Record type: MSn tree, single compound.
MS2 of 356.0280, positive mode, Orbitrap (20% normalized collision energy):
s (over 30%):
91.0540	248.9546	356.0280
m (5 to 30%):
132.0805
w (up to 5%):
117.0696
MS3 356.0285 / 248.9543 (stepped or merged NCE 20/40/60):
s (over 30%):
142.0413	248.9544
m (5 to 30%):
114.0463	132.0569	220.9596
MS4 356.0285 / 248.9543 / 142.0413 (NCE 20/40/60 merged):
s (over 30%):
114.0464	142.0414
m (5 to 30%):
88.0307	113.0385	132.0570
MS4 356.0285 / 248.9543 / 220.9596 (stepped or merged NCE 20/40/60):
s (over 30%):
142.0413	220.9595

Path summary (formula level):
C18H15BrNO2+, minus C7H9N gives C11H6BrO2+, minus CBrO gives C10H6O+
C18H15BrNO2+, minus C7H9N gives C11H6BrO2+, minus CO gives C10H6BrO+
ADDUCT	[M+H]+
FORMULA	C18H14BrNO2
NAME	N-benzyl-7-bromo-1-benzoxepine-4-carboxamide
SMILES	O=C(NCc1ccccc1)C1=Cc2cc(Br)ccc2OC=C1
